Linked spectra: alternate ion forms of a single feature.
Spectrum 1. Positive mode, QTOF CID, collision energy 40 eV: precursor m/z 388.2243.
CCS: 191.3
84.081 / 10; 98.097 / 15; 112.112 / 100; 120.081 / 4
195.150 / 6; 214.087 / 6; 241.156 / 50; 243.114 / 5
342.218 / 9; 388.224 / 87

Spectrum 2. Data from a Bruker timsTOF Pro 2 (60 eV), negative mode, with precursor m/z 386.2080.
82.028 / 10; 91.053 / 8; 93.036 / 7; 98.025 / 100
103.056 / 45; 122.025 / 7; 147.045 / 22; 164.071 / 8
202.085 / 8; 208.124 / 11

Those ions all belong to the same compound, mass 387.2170 from 388.2243 as [M+H]+; 387.2153 from 386.2080 as [M-H]-.
{"formula": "C21H29N3O4", "fragments": "from the [M-H]- precursor, 208.124 C11H16N2O2-; 147.045 C9H7O2-; 103.056 C8H7-; 98.025 C4H4NO2-; 82.028 C4H4NO-", "smiles": "CCN1CCCC1CN1CC(C(=O)NC(Cc2ccccc2)C(=O)O)CC1=O"}
